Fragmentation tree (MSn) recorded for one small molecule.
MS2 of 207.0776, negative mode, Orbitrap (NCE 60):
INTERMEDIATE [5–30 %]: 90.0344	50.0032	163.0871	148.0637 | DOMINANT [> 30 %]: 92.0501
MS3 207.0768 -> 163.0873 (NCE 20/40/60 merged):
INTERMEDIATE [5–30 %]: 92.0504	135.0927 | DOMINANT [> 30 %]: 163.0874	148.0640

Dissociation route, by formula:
C10H11N2O3- -(CO2)-> C9H11N2O-
{"adduct": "[M-H]-", "formula": "C10H12N2O3", "smiles": "CN(C)C(=O)c1ccc(C(=O)O)c(C)n1"}
